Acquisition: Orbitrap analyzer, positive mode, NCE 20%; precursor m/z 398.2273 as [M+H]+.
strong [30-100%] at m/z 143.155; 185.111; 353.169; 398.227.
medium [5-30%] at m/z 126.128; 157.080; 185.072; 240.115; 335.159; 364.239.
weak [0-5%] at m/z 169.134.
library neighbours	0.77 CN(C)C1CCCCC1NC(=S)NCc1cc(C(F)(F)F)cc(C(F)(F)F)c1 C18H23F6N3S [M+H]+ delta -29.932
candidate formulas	C28H28FN (-1.4 ppm), C15H33ClFN7S (+2.4 ppm), C23H31N3OS (+3.1 ppm), C15H27F4N7O (-3.3 ppm), C25H29F2NO (-4.3 ppm); 28 CHNOPSFCl formulas within 5 ppm
formula	C23H31N3OS
precursor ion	C23H32N3OS+
fragments	353.169 C21H25N2OS+, 185.111 C9H17N2S+, 143.155 C8H19N2+
groups	alcohol; tertiary amine; benzene ring
smiles	c1cccc(C(O)C(NC(=S)NC2CCCCC2N(C)C)c2ccccc2)c1
